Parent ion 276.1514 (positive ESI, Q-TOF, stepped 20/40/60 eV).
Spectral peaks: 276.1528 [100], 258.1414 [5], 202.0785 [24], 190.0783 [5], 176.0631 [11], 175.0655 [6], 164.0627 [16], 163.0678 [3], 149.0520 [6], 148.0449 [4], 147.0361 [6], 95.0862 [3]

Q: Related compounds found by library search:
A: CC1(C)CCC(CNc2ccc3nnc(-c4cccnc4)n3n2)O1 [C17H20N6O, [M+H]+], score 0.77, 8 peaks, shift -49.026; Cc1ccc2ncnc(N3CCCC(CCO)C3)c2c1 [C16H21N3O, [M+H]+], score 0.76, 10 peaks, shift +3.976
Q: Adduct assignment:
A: [M+H]+
Q: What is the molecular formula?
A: C15H18FN3O
Q: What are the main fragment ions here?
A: 258.1414 C15H17FN3+, 202.0785 C11H9FN3+, 190.0783 C10H9FN3+, 176.0631 C9H7FN3+, 164.0627 C8H7FN3+, 149.0520 C8H6FN2+, 148.0449 C8H5FN2+, 147.0361 C8H4FN2+
Q: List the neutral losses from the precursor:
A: H2O (water) to 258.1414
Q: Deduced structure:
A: CC1(C)CCC(CNc2ncnc3ccc(F)cc23)O1
